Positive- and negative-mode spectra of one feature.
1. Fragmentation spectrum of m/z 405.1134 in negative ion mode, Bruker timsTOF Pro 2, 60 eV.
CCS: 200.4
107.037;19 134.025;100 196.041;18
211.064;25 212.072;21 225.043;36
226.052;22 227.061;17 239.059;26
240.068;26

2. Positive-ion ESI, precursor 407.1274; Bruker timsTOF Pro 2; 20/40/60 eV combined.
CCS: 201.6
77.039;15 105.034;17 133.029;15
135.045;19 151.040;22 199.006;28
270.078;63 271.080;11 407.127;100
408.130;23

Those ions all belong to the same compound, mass 406.1207 from 405.1134 as [M-H]-, 406.1201 from 407.1274 as [M+H]+.
1. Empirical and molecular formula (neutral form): C19H22N2O6S
2. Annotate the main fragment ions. from the [M+H]+ precursor, 270.078 C15H12NO4+; 199.006 C8H7O4S+; 135.045 C8H7O2+; 105.034 C7H5O+; 77.039 C6H5+
3. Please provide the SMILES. C1Oc2ccc(NC(=O)c3ccc(OC)c(S(=O)(=O)N(CC)CC)c3)cc2O1
